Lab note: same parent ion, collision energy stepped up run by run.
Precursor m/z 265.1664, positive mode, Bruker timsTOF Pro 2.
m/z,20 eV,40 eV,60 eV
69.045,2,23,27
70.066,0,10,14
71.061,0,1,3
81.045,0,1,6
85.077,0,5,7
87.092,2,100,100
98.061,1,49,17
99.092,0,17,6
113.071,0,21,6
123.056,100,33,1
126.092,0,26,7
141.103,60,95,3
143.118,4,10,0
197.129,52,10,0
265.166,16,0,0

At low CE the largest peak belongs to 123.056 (C6H7N2O+); by high CE, 87.092 (C4H11N2+) is largest.
Question: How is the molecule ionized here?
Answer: [M+H]+
Question: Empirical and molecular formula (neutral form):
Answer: C13H20N4O2
Question: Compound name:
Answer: 1-(4-propanoylpiperazin-1-yl)-3-(1H-pyrazol-1-yl)propan-1-one
Question: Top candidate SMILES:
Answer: CCC(=O)N1CCN(C(=O)CCn2cccn2)CC1
